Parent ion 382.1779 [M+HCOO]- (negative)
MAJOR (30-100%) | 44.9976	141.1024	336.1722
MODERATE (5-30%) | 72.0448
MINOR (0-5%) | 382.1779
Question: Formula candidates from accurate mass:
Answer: C14H29Cl2N5 (-0.9 ppm), C17H24FN3O3 (-1.4 ppm), C20H23N3O2 (+2.0 ppm), C18H28NO3P (-2.9 ppm), C10H21F2N9O2 (+3.2 ppm); 16 CHNOPSFCl formulas within 5 ppm
Question: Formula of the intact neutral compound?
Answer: C17H24FN3O3
Question: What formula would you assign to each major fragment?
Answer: 336.1722 C17H23FN3O3-
Question: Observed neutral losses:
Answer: CH2O2 (formic acid from the adduct) to 336.1722
Question: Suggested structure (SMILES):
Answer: CCOc1ccc(CNC(=O)N2CCCC(C(=O)NC)C2)cc1F
Question: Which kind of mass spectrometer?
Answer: Orbitrap ID-X
Question: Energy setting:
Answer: NCE 15/20/60 merged
